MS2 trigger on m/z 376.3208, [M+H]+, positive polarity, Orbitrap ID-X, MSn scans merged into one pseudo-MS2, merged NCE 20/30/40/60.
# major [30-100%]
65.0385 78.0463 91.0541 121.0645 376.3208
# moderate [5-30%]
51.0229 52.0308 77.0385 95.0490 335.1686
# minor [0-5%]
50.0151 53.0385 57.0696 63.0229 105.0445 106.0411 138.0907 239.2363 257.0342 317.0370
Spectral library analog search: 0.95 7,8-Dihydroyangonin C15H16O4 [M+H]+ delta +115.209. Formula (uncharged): C24H41NO2. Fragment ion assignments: 121.0645 C8H9O+, 91.0541 C7H7+, 78.0463 C6H6+, 65.0385 C5H5+, 52.0308 C4H4+. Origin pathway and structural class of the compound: Fatty acids > Fatty amides. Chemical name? N-(3-Methoxybenzyl)palmitamide. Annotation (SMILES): CCCCCCCCCCCCCCCC(=O)NCc1cccc(OC)c1. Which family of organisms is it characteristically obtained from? Brassicaceae.
